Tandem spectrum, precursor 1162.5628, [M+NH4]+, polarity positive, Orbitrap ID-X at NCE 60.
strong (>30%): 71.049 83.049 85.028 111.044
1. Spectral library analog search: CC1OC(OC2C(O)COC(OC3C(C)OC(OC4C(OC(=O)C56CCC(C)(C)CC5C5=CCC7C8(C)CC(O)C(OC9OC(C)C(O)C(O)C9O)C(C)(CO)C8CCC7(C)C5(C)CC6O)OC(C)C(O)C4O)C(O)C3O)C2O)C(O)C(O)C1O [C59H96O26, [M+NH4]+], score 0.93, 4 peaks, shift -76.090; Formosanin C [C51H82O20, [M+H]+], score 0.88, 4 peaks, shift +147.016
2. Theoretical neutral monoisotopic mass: 1144.5302
3. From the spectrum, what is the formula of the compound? C55H84O25
4. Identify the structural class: Terpene glycosides
5. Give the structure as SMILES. CC(=O)OC1C(C)OC(OC(=O)C23CCC(C)(C)CC2C2=CCC4C5(C)CC(O)C(OC6OC(C(=O)O)C(O)C(O)C6O)C(C)(C(=O)O)C5CCC4(C)C2(C)CC3)C(OC2OC(C)C(O)C(O)C2O)C1OC1OCC(O)(CO)C1O
